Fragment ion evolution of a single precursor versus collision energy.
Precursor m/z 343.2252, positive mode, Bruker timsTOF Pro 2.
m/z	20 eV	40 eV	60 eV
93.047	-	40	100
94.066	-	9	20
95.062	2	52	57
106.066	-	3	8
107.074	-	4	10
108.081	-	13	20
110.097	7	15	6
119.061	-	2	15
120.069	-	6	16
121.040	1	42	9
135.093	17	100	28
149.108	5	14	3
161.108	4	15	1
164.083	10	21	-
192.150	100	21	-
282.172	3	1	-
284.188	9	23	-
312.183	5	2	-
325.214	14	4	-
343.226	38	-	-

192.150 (C11H18N3+) is most intense at low collision energy but is overtaken by 93.047 (C5H5N2+) at high collision energy.
Question: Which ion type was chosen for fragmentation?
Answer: [M+H]+
Question: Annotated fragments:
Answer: 325.214 C18H25N6+; 284.188 C16H22N5+; 192.150 C11H18N3+; 164.083 C8H10N3O+; 161.108 C10H13N2+; 149.108 C9H13N2+; 135.093 C8H11N2+; 121.040 C6H5N2O+
Question: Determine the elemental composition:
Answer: C18H26N6O
Question: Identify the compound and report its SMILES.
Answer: Cc1cnc(C(=O)N(C)CC2CCCN(C)C2c2cnn(C)c2)cn1
